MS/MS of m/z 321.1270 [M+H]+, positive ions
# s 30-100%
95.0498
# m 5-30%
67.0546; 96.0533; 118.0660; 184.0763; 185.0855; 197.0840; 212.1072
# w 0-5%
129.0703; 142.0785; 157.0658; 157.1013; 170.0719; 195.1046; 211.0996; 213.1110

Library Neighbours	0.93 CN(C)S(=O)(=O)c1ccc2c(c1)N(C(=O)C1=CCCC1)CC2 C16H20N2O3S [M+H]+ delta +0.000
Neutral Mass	320.1195
Formula	C16H20N2O3S
Groups	amide, sulfonamide, benzene ring
Smiles	CCNS(=O)(=O)c1ccc2c(c1)N(C(=O)C1=CCCC1)CC2
Name	1-(cyclopent-1-ene-1-carbonyl)-N-ethyl-2,3-dihydro-1H-indole-6-sulfonamide
Instrument	Bruker timsTOF Pro 2
Collision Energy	40 eV
Ccs	174.9
